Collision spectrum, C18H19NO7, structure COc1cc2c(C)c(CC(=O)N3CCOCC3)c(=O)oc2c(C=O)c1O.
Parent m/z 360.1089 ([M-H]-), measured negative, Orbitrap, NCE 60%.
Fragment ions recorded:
68.998:17[C3HO2-] 131.050:4 147.045:3 158.037:22[C10H6O2-] 159.045:5[C10H7O2-] 174.032:4[C10H6O3-] 175.040:37[C10H7O3-] 186.032:20[C11H6O3-] 203.035:100[C11H7O4-] 230.022:4[C12H6O5-] 231.029:20[C12H7O5-] 317.090:4[C16H15NO6-]
